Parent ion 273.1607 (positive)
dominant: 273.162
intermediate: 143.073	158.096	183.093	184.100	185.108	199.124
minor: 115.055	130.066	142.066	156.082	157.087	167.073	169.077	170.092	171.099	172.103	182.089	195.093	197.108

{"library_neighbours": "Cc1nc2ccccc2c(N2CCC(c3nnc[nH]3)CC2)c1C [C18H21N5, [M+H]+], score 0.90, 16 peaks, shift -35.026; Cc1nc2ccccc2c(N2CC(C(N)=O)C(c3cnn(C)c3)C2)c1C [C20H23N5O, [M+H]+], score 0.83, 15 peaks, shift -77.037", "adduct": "[M+H]+", "formula": "C16H20N2O2", "precursor_ion": "C16H21N2O2+", "fragments": "199.124 C13H15N2+; 185.108 C12H13N2+; 183.093 C12H11N2+; 158.096 C11H12N+; 143.073 C10H9N+", "smiles": "Cc1nc2ccccc2c(N2CCOC(CO)C2)c1C", "instrument": "Bruker timsTOF Pro 2", "collision_energy": "20/40/60 eV combined"}
